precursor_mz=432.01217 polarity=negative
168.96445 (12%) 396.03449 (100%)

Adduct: [M+Cl]-
Formula: C19H16BrN3O2
Fragments: 396.03449 C19H15BrN3O2-
Groups: amide, benzene ring, aryl bromide
Smiles: Cn1nc(-c2ccc(NC(=O)Cc3ccc(Br)cc3)cc2)ccc1=O
Instrument: Orbitrap ID-X
Collision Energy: NCE 20
